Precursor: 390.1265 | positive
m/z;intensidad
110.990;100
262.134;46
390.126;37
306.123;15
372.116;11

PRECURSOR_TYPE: [M+H]+. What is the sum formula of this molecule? C22H19N3O2S. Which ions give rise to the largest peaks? 372.116 C22H18N3OS+, 306.123 C18H16N3O2+, 262.134 C17H16N3+, 110.990 C5H3OS+. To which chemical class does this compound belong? Benzene and substituted derivatives / Anilides. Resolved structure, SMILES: CC(C)c1ccc(NC(=O)c2cccs2)c(-c2nc3ccccc3[nH]c2=O)c1. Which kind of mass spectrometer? Orbitrap ID-X. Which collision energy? NCE 20.
